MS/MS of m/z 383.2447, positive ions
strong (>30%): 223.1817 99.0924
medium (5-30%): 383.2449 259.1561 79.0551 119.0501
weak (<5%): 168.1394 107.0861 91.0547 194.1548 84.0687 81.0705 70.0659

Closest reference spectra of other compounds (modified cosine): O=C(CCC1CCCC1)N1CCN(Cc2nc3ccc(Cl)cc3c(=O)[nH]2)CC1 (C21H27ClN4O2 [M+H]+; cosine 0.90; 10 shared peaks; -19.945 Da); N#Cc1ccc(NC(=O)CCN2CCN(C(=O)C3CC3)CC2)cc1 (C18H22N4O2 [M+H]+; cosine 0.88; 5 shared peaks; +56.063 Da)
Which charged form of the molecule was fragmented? [M+H]+
If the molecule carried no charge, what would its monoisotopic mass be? 382.2369
Candidate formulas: C17H33F3N4S (-1.0 ppm), C22H30N4O2 (+1.4 ppm), C22H35FO2S (+8.5 ppm), C27H30N2 (-9.1 ppm); 42 CHNOPSFCl formulas within 10 ppm
Chemical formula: C22H30N4O2
Annotate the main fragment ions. 259.1561 C14H19N4O+, 223.1817 C13H23N2O+, 168.1394 C10H18NO+, 119.0501 C8H7O+, 107.0861 C8H11+, 99.0924 C5H11N2+, 79.0551 C6H7+
Neutral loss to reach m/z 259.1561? C8H12O
Ring/double-bond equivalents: 10
Structure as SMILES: c1(-c2nc(CN3CCN(C(=O)CCC4CCCC4)CC3)no2)ccccc1C
Instrument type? Bruker timsTOF Pro 2
Collision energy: 20/40/60 eV combined
Collision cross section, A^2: 209.7
